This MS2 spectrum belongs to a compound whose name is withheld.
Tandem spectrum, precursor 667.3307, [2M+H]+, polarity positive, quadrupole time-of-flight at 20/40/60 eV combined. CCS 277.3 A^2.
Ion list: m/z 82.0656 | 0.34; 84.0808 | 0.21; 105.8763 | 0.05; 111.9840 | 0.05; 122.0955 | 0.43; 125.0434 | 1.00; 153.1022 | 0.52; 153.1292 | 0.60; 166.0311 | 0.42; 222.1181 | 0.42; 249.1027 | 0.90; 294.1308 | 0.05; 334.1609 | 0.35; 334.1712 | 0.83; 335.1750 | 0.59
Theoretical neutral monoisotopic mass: 333.1623
Formula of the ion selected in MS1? C32H47N10O2S2+
Fragmentation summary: 334.1712 C16H24N5OS+; 166.0311 C8H8NOS+; 125.0434 C7H9S+; 84.0808 C5H10N+; 82.0656 C5H8N+
What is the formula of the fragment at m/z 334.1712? C16H24N5OS+
Identify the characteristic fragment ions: 84.0808 = tetrahydropyridinium (piperidine type)
MolecularFormula: C16H23N5OS
Rings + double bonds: 8
Functional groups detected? amide; secondary amine; piperidine; thiophene
What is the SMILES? CCC(NC(=O)c1nnn(C2CCNCC2)c1C)c1cccs1
Which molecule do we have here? 5-methyl-1-(piperidin-4-yl)-N-[1-(thiophen-2-yl)propyl]-1H-1,2,3-triazole-4-carboxamide
